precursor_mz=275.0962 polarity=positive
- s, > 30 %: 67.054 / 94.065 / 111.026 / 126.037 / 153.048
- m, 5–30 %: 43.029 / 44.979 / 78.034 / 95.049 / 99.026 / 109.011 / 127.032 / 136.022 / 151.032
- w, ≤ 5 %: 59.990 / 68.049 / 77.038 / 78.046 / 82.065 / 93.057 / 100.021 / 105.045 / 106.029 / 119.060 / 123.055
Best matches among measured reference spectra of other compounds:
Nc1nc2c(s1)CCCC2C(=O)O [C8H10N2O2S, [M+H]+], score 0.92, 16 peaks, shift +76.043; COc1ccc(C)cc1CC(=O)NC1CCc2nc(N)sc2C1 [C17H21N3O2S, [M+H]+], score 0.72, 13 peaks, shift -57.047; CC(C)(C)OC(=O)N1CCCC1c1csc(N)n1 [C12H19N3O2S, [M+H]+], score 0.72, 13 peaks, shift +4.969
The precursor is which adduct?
[M+H]+
Possible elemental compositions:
C13H14N4OS (+0.3 ppm), C9H19FO6S (+1.0 ppm), C12H16ClFN2O2 (+1.8 ppm), C8H18O10 (-3.9 ppm), C11H21Cl2FO2 (-4.9 ppm); 16 CHNOPSFCl formulas within 5 ppm
What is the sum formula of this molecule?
C13H14N4OS
Report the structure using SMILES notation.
Nc1nc2c(s1)CC(NC(=O)c1ccncc1)CC2
Which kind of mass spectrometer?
Orbitrap ID-X
Collision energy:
NCE 60
